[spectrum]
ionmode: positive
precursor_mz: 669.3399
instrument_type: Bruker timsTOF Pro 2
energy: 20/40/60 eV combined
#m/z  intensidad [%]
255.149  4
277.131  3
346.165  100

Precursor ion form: [2M+Na]+
If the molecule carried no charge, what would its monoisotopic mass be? 323.1746
Formula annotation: C18H21N5O
What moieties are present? amide; benzene ring; indole; pyrrolidine
Proposed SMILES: n1ccn(CC2CCCN2C(=O)c2cn(CC)c3ccccc23)n1
